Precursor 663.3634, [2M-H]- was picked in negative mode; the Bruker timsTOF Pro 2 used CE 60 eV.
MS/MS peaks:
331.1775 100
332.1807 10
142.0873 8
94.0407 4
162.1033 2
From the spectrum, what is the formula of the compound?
C17H24N4O3
MS2 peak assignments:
331.1775 C17H23N4O3-, 142.0873 C7H12NO2-, 94.0407 C4H4N3-
2D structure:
O=C(O)C1CCCC(NC(=O)C2CCN(c3cnccn3)CC2)C1
Best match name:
3-[1-(pyrazin-2-yl)piperidine-4-amido]cyclohexane-1-carboxylic acid
